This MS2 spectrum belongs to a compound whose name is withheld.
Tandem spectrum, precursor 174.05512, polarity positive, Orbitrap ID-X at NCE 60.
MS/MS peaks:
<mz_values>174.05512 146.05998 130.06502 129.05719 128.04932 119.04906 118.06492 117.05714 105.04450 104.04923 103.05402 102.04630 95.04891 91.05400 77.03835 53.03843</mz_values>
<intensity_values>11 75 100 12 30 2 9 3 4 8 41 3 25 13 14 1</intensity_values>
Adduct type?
[M+H]+
Precursor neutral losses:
CO (carbon monoxide) to 146.05998, CO2 (carbon dioxide) to 130.06502, CH2O2 (formic acid (or H2O + CO)) to 128.04932
Formula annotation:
C10H7NO2
Record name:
Quinoline-4-carboxylic acid
Best-matching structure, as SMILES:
O=C(O)c1ccnc2ccccc12
